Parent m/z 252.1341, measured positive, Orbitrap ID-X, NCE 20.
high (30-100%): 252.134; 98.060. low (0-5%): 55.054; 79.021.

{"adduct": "[M+H]+", "neutral_mass": "251.1270", "formula": "C12H17N3O3", "precursor_ion": "C12H18N3O3+", "fragments": "98.060 C5H8NO+; 55.054 C4H7+", "smiles": "O=C(c1nnc(C2CCOCC2)o1)N1CCCC1"}
